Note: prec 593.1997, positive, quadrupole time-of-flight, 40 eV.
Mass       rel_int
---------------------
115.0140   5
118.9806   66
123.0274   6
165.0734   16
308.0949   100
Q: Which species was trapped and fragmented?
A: [2M+Na]+
Q: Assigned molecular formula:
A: C14H15N5S
Q: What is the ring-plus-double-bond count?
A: 10
Q: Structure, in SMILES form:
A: c12ccc(SCc3ccc(C(C)C)cc3)nn1nnn2
Q: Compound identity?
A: 6-({[4-(propan-2-yl)phenyl]methyl}sulfanyl)-[1,2,3,4]tetrazolo[1,5-b]pyridazine
